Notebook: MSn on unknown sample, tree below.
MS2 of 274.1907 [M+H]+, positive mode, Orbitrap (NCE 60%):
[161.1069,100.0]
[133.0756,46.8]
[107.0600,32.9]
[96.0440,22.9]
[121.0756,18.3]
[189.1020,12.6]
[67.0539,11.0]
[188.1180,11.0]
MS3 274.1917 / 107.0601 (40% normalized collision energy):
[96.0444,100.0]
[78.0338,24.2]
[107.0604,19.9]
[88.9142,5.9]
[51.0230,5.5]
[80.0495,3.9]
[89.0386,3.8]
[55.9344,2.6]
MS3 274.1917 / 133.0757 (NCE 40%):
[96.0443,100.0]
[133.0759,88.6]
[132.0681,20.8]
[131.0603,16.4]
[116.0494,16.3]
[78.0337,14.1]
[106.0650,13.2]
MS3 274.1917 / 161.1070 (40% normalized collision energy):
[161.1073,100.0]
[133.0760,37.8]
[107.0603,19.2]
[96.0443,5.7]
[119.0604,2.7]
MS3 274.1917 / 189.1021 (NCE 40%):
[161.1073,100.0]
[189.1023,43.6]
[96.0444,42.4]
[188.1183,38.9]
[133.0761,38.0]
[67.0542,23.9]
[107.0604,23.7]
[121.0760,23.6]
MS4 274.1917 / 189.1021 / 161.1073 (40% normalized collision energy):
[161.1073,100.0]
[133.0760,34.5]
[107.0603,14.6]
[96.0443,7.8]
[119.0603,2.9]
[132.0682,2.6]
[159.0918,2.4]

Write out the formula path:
C16H24N3O+, minus C10H17NO gives C6H7N2+
C16H24N3O+, minus C8H15NO gives C8H9N2+
C16H24N3O+, minus C6H11NO gives C10H13N2+
C16H24N3O+, minus C5H11N gives C11H13N2O+, minus CO gives C10H13N2+
Q: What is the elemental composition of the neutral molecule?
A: C16H23N3O
Q: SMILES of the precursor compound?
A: c1(N2CCCC(C(=O)NC3CCCC3)C2)ccccn1
